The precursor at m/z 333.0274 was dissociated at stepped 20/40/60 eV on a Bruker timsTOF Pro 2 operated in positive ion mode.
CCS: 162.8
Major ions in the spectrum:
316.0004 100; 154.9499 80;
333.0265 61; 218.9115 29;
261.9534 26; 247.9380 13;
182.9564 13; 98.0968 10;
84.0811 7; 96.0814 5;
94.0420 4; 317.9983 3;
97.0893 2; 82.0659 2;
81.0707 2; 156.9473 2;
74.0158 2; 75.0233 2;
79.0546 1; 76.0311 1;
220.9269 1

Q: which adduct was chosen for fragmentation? [M+H]+. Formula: C12H17BrN2O2S. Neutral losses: H3N (ammonia) to 316.0004. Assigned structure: NCC1CCCCN1S(=O)(=O)c1ccccc1Br. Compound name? 1-[1-(2-bromobenzenesulfonyl)piperidin-2-yl]methanamine.
